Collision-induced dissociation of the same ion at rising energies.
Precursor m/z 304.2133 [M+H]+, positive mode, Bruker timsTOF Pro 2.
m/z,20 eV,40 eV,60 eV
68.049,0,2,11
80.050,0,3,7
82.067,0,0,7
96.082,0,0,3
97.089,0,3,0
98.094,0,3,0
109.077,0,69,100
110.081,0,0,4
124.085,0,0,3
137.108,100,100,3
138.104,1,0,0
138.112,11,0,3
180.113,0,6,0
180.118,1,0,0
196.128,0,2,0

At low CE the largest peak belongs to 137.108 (C8H13N2+); by high CE, 109.077 (C6H9N2+) is largest.
- Deduce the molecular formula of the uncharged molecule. C16H25N5O
- Structure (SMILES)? CCn1nc(C)c(CNc2nnc(C3CCCCC3)o2)c1C
